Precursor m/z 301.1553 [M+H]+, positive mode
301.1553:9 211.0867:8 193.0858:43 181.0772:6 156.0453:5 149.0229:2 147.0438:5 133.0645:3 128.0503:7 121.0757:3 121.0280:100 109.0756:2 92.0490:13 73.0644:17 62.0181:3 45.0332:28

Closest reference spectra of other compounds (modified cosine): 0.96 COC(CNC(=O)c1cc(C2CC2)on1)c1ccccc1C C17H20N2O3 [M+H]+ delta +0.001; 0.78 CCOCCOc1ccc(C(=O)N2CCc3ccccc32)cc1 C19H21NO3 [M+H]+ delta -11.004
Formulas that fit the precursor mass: C9H22ClFN6O2 (+1.1 ppm), C17H20N2O3 (+2.1 ppm), C13H24F3O2P (+4.7 ppm); 16 CHNOPSFCl formulas within 5 ppm
Elemental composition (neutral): C17H20N2O3
Groups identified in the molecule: amide; benzene ring; pyridine
Tentative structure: n1cccc(CNC(=O)c2ccc(OCCOCC)cc2)c1
MS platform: Orbitrap ID-X
Energy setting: 45% (normalized)
